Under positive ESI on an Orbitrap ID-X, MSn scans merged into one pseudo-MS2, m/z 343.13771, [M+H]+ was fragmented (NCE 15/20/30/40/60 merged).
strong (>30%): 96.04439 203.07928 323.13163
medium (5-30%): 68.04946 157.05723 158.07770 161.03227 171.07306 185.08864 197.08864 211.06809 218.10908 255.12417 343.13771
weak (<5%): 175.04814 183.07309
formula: C15H17F3N4O2
fragments: 323.13163 C15H17F2N4O2+, 203.07928 C9H10F3N2+, 197.08864 C10H11F2N2+, 185.08864 C9H11F2N2+, 161.03227 C6H4F3N2+, 157.05723 C7H7F2N2+, 96.04439 C5H6NO+, 68.04946 C4H6N+
smiles: Cc1cc(CNC(=O)Cn2nc(C(F)(F)F)c3c2CCCC3)on1
